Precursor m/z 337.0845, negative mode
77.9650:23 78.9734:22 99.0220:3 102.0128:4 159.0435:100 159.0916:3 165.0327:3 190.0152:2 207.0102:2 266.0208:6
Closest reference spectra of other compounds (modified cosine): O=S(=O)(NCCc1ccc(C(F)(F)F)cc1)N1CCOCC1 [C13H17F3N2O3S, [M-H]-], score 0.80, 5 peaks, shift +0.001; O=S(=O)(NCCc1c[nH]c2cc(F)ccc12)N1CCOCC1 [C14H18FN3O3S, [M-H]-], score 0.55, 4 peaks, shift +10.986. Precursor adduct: [M-H]-. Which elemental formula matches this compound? C13H17F3N2O3S. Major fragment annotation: 159.0435 C8H6F3-, 78.9734 HNO2S-, 77.9650 NO2S-. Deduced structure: O=S(=O)(NCCc1ccccc1C(F)(F)F)N1CCOCC1. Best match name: N-{2-[2-(trifluoromethyl)phenyl]ethyl}morpholine-4-sulfonamide. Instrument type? Bruker timsTOF Pro 2. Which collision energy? 60 eV. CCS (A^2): 171.6.
